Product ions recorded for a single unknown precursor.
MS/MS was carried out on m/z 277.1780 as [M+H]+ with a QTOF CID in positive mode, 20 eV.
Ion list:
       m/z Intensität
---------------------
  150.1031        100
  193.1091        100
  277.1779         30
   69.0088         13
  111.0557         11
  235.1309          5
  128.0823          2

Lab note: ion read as [M+H]+, so M = 277.1780 - 1.0073 = 276.1707 Da.
Exam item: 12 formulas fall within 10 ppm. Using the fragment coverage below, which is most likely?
C15H23F3O +2.3 ppm, 46%
C13H20N6O +3.1 ppm, 100%
C17H24O3 -6.6 ppm, 46%
Peak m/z 69.0088 is consistent with C2HN2O+, a subformula of C13H20N6O but not of C17H24O3.
Fragments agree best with C13H20N6O, which has 7 rings plus double bonds and a +3.1 ppm error.
Given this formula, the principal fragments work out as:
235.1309 C10H15N6O+, loss of propene (C3H6)
150.1031 C8H12N3+, loss of C5H9N3O
111.0557 C5H7N2O+, loss of C8H14N4
69.0088 C2HN2O+, loss of C11H20N4
Annotated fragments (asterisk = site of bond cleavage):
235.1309 *c1noc(NC2CCCn3nc(CC)nc32)n1
150.1031 *C1CCCn2nc(CC)nc21
111.0557 *c1nc(C(C)C)no1
69.0088 *c1noc(*)n1
The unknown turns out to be N-{2-ethyl-5H,6H,7H,8H-[1,2,4]triazolo[1,5-a]pyridin-8-yl}-3-(propan-2-yl)-1,2,4-oxadiazol-5-amine; its formula is C13H20N6O and its SMILES is CCc1nc2n(n1)CCCC2Nc1nc(C(C)C)no1.
